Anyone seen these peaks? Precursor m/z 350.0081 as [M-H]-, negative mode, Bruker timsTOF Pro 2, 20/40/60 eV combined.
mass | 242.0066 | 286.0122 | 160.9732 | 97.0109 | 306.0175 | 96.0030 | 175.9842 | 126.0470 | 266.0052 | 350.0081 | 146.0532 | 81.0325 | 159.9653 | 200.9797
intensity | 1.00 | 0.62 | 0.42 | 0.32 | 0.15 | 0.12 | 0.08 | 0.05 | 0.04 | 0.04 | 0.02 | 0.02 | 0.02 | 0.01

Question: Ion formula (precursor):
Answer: C11H10F2N3O4S2-
Question: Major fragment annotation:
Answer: 306.0175 C10H10F2N3O2S2-, 286.0122 C10H9FN3O2S2-, 242.0066 C8H8N3O2S2-, 175.9842 C5H6NO2S2-, 160.9732 C5H5O2S2-, 126.0470 C5H5FN3-
Question: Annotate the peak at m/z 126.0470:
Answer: C5H5FN3-
Question: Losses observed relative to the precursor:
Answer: CO2 (carbon dioxide) to 306.0175
Question: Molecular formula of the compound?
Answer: C11H11F2N3O4S2
Question: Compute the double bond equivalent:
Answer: 7
Question: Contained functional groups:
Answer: carboxylic acid, aniline nitrogen, sulfonamide, thiophene, pyrazole
Question: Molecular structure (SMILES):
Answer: C(C(F)F)n1ccc(NS(=O)(=O)c2cc(C(=O)O)sc2C)n1
